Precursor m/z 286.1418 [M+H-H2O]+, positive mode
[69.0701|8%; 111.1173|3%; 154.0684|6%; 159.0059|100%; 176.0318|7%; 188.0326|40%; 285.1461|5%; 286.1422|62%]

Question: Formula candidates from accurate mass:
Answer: C15H20F3NO2 (+1.6 ppm), C11H22N5O3P (-3.1 ppm), C13H19F6N (+9.6 ppm); 26 CHNOPSFCl formulas within 10 ppm
Question: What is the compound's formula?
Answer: C15H20F3NO2
Question: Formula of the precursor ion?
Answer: C15H19F3NO+
Question: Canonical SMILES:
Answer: CC(C)CC(CCO)CNC(=O)c1cc(F)c(F)c(F)c1
Question: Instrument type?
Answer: Bruker timsTOF Pro 2
Question: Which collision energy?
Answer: 20 eV
Question: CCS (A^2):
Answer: 164.4
